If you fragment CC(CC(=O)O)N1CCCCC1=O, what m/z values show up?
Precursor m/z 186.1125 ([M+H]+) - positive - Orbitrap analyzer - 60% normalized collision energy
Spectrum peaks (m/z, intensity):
- LOW ABUNDANCE: 45.0337	69.0700
- LESS ABUNDANT: 70.0653	55.0544	82.0654	58.0653	126.0919	41.0387	43.0180	44.0133	87.0444	44.0496
- ABUNDANT: 100.0761	98.0968	69.0337	56.0496
